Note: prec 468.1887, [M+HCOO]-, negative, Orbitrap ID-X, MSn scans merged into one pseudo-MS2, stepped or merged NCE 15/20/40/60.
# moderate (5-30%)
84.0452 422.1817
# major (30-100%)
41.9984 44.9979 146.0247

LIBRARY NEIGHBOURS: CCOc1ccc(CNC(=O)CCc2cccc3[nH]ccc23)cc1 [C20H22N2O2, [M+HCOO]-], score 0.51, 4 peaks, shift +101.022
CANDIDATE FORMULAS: C14H26F5N5O4 (0.0 ppm), C22H25N5O4 (-0.4 ppm), C15H30F4N3O4P (-1.2 ppm), C11H28ClF2N9O4 (-3.8 ppm), C12H26ClF4N9O (+4.7 ppm); 56 CHNOPSFCl formulas within 5 ppm
FORMULA: C22H25N5O4
DIAGNOSTIC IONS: 41.9984 = cyanate
SMILES: CN1C(=O)CC(CNC(=O)CCCN2C(=O)c3ccccc3C2=O)C1c1nccn1C
